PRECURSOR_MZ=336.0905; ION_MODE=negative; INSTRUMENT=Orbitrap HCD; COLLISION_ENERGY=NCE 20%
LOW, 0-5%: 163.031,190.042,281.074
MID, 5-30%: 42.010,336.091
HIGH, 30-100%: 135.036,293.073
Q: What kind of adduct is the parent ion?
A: [M-H]-
Q: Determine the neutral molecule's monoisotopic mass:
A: 337.0975
Q: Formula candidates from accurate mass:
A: C17H12FN5O2 (+0.8 ppm), C16H19NO5S (-1.8 ppm), C10H22Cl2FN3O4 (+1.9 ppm), C8H21ClFN5O4S (-2.7 ppm), C7H18F3N7OS2 (+3.4 ppm); 36 CHNOPSFCl formulas within 5 ppm
Q: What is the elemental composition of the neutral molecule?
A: C17H12FN5O2
Q: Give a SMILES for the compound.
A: O=C(NCc1nnnn1-c1ccc(F)cc1)c1cc2ccccc2o1
